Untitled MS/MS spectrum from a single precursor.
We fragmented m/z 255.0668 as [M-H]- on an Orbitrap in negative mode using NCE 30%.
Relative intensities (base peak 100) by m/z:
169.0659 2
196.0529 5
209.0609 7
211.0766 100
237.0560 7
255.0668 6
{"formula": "C15H12O4", "rdbe": "10", "np_class": "Shikimates and Phenylpropanoids / Coumarins", "smiles": "Oc1ccc(C2Cc3cccc(O)c3C(=O)O2)cc1", "name": "Hydrangenol", "main_family": "Hydrangeaceae"}
